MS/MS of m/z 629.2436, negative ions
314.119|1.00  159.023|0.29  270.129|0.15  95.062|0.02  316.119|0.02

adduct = [2M-H]-
formula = C13H21N3O4S
precursor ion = C26H41N6O8S2-
groups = carboxylic acid, sulfonamide, pyrazole
smiles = Cc1cnn(C)c1S(=O)(=O)N1CCCCCCC1C(=O)O
instrument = Bruker timsTOF Pro 2
collision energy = 40 eV
ccs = 233.2
